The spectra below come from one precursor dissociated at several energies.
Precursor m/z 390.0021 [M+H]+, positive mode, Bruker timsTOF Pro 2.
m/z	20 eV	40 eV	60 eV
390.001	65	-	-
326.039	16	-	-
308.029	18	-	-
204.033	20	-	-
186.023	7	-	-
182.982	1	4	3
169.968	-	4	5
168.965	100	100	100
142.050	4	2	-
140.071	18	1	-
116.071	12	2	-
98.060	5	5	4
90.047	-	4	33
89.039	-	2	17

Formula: C14H16BrNO5S
Name: 1-{2-[(3-bromophenyl)methanesulfonyl]acetyl}pyrrolidine-3-carboxylic acid
Smiles: C(=O)(O)C1CCN(C(=O)CS(=O)(=O)Cc2cccc(Br)c2)C1
